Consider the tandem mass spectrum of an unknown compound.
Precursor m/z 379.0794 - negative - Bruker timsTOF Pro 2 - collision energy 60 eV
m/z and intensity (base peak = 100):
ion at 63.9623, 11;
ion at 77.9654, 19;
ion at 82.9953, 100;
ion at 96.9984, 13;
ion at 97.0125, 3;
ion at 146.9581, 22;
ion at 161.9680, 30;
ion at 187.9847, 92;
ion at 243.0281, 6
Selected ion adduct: [M-H]-. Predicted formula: C17H20N2O4S2. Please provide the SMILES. O=C(O)C(c1ccccc1)N1CCC(NS(=O)(=O)c2cccs2)CC1.
